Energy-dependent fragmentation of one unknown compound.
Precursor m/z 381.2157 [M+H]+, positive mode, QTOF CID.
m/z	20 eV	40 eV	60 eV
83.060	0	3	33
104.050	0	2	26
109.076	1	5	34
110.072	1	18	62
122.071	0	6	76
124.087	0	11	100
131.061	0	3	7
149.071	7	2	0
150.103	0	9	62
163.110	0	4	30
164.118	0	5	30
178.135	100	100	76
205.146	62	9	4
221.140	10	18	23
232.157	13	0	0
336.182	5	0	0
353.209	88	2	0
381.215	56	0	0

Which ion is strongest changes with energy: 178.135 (C10H16N3+) at the low end, 124.087 (C6H10N3+) at the high end.
Formula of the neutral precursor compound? C19H24N8O
Any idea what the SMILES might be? c1cccc(-c2nnn(CC(=O)NC3CCCN(c4cc(C)nn4C)C3)n2)c1
